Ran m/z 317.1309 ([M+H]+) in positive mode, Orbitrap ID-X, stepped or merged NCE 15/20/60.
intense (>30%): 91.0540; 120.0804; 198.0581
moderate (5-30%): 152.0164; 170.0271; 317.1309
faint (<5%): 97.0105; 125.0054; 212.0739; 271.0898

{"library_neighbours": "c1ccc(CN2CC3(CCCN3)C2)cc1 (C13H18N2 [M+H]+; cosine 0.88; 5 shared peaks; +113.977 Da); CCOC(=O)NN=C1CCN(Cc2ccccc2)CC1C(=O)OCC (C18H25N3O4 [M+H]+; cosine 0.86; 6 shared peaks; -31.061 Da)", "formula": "C17H20N2O2S", "fragments": "198.0581 C9H12NO2S+; 170.0271 C7H8NO2S+; 152.0164 C7H6NOS+; 120.0804 C8H10N+; 91.0540 C7H7+", "rdbe": "9", "groups": "ester, tertiary amine, benzene ring, thiophene", "smiles": "CCOC(=O)c1c(N)sc2c1CCN(Cc1ccccc1)C2", "name": "Tinoridine"}
